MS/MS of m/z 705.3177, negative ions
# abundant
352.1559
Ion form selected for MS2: [2M-H]-. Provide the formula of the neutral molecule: C21H23NO4. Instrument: Bruker timsTOF Pro 2. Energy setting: 20 eV. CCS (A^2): 262.4.
